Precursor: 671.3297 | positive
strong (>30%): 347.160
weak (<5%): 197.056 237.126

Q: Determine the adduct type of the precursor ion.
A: [2M+Na]+
Q: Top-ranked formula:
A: C17H20N6O
Q: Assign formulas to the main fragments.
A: 347.160 C17H20N6NaO+
Q: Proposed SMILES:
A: O=C(Cn1ccnn1)Nc1nc2ccccc2n1C1CCCCC1
Q: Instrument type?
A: Bruker timsTOF Pro 2
Q: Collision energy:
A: 40 eV
Q: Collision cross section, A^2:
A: 273.5
